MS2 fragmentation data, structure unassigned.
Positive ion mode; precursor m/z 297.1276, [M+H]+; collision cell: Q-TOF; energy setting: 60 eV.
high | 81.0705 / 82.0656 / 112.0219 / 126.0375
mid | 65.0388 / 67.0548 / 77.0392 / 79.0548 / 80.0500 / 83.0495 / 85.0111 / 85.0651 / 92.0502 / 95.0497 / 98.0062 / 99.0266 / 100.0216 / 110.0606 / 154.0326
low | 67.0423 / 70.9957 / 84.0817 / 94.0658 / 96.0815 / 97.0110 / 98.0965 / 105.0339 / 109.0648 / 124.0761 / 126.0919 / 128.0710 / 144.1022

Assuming [M+H]+, subtracting the adduct gives 297.1276 - 1.0073 = 296.1203 Da for the neutral.
Searched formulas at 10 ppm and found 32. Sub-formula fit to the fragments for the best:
C11H21FN2O4S -1.0 ppm, 91%
C14H20N2O3S +2.9 ppm, 94%
C9H21ClN6OS +5.8 ppm, 90%
C8H21N6O2PS +6.4 ppm, 97%
C9H18F2N6OS -9.3 ppm, 92%
Fragment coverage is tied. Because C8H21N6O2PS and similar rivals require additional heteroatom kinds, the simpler C14H20N2O3S is chosen (+2.9 ppm; RDBE 6).
MS2 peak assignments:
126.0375 C6H8NS+, loss of C8H13NO3
112.0219 C5H6NS+, loss of C9H15NO3
110.0606 C6H8NO+, loss of C8H13NO2S
92.0502 C6H6N+, loss of C8H15NO3S
85.0651 C5H9O+, loss of C9H12N2O2S
82.0656 C5H8N+, loss of C9H13NO3S
81.0705 C6H9+, loss of C8H12N2O3S
80.0500 C5H6N+, loss of C9H15NO3S
79.0548 C6H7+, loss of C8H14N2O3S
Interpreted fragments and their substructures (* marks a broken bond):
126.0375 *CCc1scnc1C
112.0219 *Cc1scnc1C
110.0606 *C(=O)N1CCC(*)CC1
82.0656 *C1CCN(*)CC1
The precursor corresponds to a C14H20N2O3S species with structure c1nc(C)c(CCC(=O)N2CCC(CC(=O)O)CC2)s1.
